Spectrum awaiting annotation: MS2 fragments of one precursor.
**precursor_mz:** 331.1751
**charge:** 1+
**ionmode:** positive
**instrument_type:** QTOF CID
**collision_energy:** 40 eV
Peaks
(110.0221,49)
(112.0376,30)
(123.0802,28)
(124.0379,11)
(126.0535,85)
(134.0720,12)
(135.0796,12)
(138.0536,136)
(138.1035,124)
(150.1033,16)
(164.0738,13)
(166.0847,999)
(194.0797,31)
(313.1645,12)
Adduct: [M+H]+
Empirical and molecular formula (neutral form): C15H21F3N4O
Which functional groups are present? amide; tertiary amine; aniline nitrogen; pyridine; piperidine; trifluoromethyl
Give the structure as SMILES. C1(C(=O)Nc2cccnc2N(C)C)CCCN(CC(F)(F)F)C1
